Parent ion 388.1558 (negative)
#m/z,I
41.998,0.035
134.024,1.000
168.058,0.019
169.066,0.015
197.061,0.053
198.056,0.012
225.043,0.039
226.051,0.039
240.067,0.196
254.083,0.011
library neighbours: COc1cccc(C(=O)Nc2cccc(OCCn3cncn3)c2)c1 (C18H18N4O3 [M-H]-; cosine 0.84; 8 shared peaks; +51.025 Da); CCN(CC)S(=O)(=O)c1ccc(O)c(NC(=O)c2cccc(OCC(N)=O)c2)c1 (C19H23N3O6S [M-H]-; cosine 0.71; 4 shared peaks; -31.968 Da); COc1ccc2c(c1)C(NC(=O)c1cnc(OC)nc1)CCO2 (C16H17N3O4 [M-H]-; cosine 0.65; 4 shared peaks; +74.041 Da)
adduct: [M-H]-
formula: C24H23NO4
fragments: 240.067 C14H10NO3-; 226.051 C13H8NO3-; 225.043 C13H7NO3-; 197.061 C13H9O2-; 134.024 C7H4NO2-
groups: amide, ketone, methoxy, benzene ring
smiles: c1cc(NC(=O)c2cccc(OC)c2)cc(OC(CC)C(=O)c2ccccc2)c1
instrument: Orbitrap ID-X
collision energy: NCE 60%
